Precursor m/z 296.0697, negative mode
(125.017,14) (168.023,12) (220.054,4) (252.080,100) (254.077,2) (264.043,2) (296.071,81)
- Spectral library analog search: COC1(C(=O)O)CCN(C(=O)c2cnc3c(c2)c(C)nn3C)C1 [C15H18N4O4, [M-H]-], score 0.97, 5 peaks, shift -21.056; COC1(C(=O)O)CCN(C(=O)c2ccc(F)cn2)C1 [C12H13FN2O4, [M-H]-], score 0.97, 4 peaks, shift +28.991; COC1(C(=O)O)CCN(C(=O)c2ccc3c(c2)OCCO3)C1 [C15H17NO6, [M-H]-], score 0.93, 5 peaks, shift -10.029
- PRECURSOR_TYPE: [M-H]-
- Monoisotopic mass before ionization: 297.0768
- State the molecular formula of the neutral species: C14H16ClNO4
- Exercise: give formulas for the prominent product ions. 252.080 C13H15ClNO2-, 168.023 C8H7ClNO-, 125.017 C7H6Cl-
- RDBE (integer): 7
- Proposed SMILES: COC1(C(=O)O)CCN(C(=O)c2cccc(Cl)c2C)C1
- Which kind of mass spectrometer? Bruker timsTOF Pro 2
- Energy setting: 20 eV
- Collision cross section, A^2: 170.1
